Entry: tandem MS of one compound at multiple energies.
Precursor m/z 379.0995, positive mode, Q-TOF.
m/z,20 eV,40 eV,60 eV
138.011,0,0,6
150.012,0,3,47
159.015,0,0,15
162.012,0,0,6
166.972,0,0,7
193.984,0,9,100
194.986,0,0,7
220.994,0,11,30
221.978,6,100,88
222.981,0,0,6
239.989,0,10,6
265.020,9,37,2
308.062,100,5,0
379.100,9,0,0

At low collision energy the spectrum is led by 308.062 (C14H15ClN3OS+); at high energy, 193.984 (C9H5ClNS+) takes over.
Question: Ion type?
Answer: [M+H]+
Question: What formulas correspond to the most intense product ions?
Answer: 308.062 C14H15ClN3OS+, 265.020 C12H10ClN2OS+, 221.978 C10H5ClNOS+, 220.994 C10H6ClN2S+, 193.984 C9H5ClNS+, 159.015 C9H5NS+
Question: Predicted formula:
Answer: C17H19ClN4O2S
Question: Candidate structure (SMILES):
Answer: CCNC(=O)N1CCN(C(=O)c2csc(-c3ccc(Cl)cc3)n2)CC1
